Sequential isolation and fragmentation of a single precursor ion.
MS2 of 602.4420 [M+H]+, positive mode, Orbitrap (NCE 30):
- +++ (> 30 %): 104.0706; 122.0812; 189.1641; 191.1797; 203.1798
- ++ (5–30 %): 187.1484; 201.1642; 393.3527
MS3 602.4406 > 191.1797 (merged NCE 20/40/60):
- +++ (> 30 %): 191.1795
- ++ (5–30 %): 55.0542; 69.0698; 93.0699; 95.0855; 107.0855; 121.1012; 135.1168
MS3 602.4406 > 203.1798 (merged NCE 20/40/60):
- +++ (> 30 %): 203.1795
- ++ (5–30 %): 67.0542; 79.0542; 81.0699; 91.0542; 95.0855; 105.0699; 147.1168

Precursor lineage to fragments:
C36H60NO6+ -(C22H37NO6)-> C14H23+
C36H60NO6+ -(C21H37NO6)-> C15H23+
Empirical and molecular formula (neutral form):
C36H59NO6
Please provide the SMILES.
C=C(C)C1CCC2(C(=O)OCC(N)(CO)CO)CCC3(C)C(CCC4C5(C)CCC(OC(C)=O)C(C)(C)C5CCC43C)C12
